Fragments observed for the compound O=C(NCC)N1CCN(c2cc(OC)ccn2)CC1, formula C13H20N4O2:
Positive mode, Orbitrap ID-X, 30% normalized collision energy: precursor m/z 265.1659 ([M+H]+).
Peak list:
+++ (> 30 %): 151.087 [C8H11N2O+] / 178.098 [C9H12N3O+] / 194.129 [C10H16N3O+]
++ (5–30 %): 220.108 [C11H14N3O2+]
